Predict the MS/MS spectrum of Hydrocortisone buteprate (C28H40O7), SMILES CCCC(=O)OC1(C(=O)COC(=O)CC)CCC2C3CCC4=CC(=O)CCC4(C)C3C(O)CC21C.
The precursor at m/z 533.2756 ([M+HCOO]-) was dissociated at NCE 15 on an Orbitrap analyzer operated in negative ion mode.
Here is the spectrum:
44.9977 / 1.00 CHO2-
87.0446 / 0.11 C4H7O2-
533.2751 / 0.02
